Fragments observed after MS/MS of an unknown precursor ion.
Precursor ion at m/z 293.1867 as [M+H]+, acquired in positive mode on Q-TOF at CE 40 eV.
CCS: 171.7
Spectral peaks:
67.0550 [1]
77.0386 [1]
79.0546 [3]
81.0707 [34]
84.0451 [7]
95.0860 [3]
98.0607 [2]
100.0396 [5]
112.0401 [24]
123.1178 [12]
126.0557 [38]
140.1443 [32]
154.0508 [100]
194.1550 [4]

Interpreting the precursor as [M+H]+ gives M = 293.1867 - 1.0073, i.e. 292.1794 Da.
Within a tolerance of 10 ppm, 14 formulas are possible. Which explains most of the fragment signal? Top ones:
C16H24N2O3 +2.5 ppm, 100%
C14H26F2N2S +3.2 ppm, 69%
C10H25N6O2P +6.0 ppm, 62%
C9H21FN8O2 +7.8 ppm, 62%
C11H22F2N6O -9.9 ppm, 37%
m/z 126.0557 fits C16H24N2O3 (as C6H8NO2+) and rules out C14H26F2N2S.
Best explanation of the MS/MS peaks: C16H24N2O3 (+2.5 ppm, RDBE 6).
Reading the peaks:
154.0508 C7H8NO3+, loss of C9H17N
140.1443 C9H18N+, loss of C7H7NO3
126.0557 C6H8NO2+, loss of C10H17NO
123.1178 C9H15+, loss of C7H10N2O3
112.0401 C5H6NO2+, loss of C11H19NO
84.0451 C4H6NO+, loss of C12H19NO2
81.0707 C6H9+, loss of C10H16N2O3
All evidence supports C16H24N2O3 with the connectivity O=C1CCC(=O)N1CCC(=O)N1CCCC1C1CCCC1.
